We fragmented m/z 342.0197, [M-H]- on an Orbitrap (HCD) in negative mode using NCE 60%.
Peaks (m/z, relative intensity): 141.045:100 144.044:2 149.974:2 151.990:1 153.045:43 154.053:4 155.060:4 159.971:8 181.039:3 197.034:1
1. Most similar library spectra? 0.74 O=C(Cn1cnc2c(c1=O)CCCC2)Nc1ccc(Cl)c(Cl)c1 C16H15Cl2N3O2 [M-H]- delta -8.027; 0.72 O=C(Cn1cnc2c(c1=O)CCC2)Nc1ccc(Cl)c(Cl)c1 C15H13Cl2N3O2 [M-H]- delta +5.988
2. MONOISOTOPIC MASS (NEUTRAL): 343.0279
3. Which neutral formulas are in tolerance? C10H12F3N3O3S2 (-0.7 ppm), C12H10FN3O6S (-1.3 ppm), C17H11Cl2N3O (-2.7 ppm), C10H10ClF4N5S (-3.4 ppm); 56 CHNOPSFCl formulas within 5 ppm
4. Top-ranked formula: C17H11Cl2N3O
5. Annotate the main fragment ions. 181.039 C11H5N2O-; 159.971 C6H4Cl2N-; 155.060 C10H7N2-; 154.053 C10H6N2-; 153.045 C10H5N2-; 141.045 C9H5N2-
6. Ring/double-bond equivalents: 13
7. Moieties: amide, nitrile, benzene ring, indole, aryl chloride
8. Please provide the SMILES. N#Cc1cn(CC(=O)Nc2cccc(Cl)c2Cl)c2ccccc12
